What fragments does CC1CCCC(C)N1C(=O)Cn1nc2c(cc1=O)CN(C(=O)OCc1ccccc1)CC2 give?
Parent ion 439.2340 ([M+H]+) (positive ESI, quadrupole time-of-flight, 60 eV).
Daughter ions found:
LARGE [over 30%]: 114.1280, 134.0717, 178.0615, 179.0694, 207.0646. MEDIUM [5 to 30%]: 91.0544, 120.0558, 180.0680, 235.0596. SMALL [up to 5%]: 97.1015, 107.0610, 118.0527, 136.0629, 164.0456.
Collision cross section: 210.2
